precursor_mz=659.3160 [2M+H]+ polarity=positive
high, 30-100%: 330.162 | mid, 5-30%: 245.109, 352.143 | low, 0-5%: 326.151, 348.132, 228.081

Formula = C18H20FN3O2
Groups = amide; urea; benzene ring; aryl fluoride
Smiles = CC(C)NC(=O)NCc1cccc(NC(=O)c2cccc(F)c2)c1
Instrument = Bruker timsTOF Pro 2
Collision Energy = 20 eV
Ccs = 252.2
